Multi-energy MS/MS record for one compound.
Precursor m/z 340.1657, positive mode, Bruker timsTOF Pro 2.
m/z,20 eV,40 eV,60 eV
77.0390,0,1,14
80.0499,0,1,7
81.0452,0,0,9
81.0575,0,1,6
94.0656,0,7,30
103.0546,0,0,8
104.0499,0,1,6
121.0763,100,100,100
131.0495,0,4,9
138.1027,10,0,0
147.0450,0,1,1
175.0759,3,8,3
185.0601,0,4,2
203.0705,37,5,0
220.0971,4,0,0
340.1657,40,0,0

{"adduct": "[M+H]+", "fragments": "203.0705 C12H11O3+; 121.0763 C7H9N2+; 94.0656 C6H8N+; 77.0390 C6H5+", "formula": "C19H21N3O3", "smiles": "O=C(NC1CCc2cn[nH]c2C1)C1CC1c1ccc2c(c1)OCCO2"}
